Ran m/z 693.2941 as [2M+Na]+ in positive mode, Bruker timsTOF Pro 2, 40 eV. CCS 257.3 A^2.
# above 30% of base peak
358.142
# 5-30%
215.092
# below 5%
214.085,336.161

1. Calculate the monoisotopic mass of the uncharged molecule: 335.1521
2. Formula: C21H21NO3
3. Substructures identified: amide, methoxy, benzene ring
4. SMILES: COCc1ccc(NC(=O)C(C)Oc2cccc3ccccc23)cc1
